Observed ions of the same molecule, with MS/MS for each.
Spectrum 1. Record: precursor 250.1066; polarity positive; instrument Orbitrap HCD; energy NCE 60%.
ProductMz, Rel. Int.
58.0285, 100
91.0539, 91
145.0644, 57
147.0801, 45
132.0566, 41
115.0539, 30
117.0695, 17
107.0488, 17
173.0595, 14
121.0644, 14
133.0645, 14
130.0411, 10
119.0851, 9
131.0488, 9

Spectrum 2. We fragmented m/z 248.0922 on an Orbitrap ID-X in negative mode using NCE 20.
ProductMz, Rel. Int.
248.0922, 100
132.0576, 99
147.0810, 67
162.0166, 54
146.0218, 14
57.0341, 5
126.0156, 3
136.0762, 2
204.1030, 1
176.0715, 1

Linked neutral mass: 249.0993 from 250.1066 as [M+H]+; 249.0995 from 248.0922 as [M-H]-
formula	C13H15NO4
fragments	from the [M-H]- precursor, 147.0810 C10H11O-, 132.0576 C9H8O-, 57.0341 C3H5O-
name	2-(4-methoxyphenyl)-1-methyl-5-oxopyrrolidine-3-carboxylic acid
smiles	COc1ccc(C2C(C(=O)O)CC(=O)N2C)cc1
